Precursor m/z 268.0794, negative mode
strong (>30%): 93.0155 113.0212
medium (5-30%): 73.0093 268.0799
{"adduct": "[M-H]-", "neutral_mass": "269.0863", "candidate_formulas": "C13H13F2NO3 (+1.2 ppm), C8H11N7O4 (-2.1 ppm), C8H17ClFN5S (-3.9 ppm); 23 CHNOPSFCl formulas within 10 ppm", "formula": "C13H13F2NO3", "fragments": "113.0212 C6H3F2-", "groups": "carboxylic acid; amide; benzene ring; pyrrolidine; aryl fluoride", "smiles": "CC1C(C(=O)O)CCN1C(=O)c1c(F)cccc1F", "instrument": "Bruker timsTOF Pro 2", "collision_energy": "stepped 20/40/60 eV", "ccs": "162.3"}
